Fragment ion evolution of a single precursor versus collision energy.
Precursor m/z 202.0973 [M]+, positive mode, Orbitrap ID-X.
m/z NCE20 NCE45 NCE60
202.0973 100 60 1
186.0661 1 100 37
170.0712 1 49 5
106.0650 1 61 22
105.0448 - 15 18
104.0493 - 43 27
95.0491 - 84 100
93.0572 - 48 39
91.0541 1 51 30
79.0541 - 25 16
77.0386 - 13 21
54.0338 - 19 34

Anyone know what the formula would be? C11H12N3O+. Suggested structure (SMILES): COc1cc(N)cn[n+]1-c1ccccc1. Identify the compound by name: amezinium.
